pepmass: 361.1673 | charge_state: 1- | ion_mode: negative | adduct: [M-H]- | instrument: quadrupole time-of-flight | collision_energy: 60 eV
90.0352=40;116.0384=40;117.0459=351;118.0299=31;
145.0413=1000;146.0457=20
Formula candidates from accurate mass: C14H27F4N2O2P (-0.1 ppm), C21H22N4O2 (+0.8 ppm), C15H26F4O5 (+8.1 ppm); 66 CHNOPSFCl formulas within 10 ppm. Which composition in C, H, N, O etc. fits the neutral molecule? C21H22N4O2. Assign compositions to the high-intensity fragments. 145.0413 C8H5N2O-; 117.0459 C7H5N2-; 90.0352 C6H4N-. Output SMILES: CC(NC(=O)c1n[nH]c2ccccc2c1=O)c1cccc(N2CCCC2)c1.
